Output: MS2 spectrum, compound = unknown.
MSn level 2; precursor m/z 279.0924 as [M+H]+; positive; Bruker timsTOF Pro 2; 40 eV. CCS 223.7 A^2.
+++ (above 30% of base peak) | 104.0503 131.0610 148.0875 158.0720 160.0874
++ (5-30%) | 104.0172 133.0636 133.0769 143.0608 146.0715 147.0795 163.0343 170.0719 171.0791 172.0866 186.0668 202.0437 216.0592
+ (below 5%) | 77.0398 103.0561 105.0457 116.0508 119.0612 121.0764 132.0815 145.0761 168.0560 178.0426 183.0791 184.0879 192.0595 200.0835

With [M+H]+ as the ion type, we get M = 279.0924 - 1.0073 = 278.0851.
Formula: C12H14N4O2S, +5.0 ppm, RDBE 8 (one of 40 candidates at 10 ppm).
With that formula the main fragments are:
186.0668 C10H8N3O+, loss of C2H7NOS
160.0874 C9H10N3+, loss of C3H5NO2S
158.0720 C9H8N3+, loss of C3H7NO2S
148.0875 C8H10N3+, loss of C4H5NO2S
133.0769 C8H9N2+, loss of C4H6N2O2S
131.0610 C8H7N2+, loss of C4H8N2O2S
104.0172 C3H6NOS+, loss of C9H9N3O
These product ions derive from Cc1ccc(NC(=O)CSCC(N)=O)c2[nH]ncc12, molecular formula C12H14N4O2S.
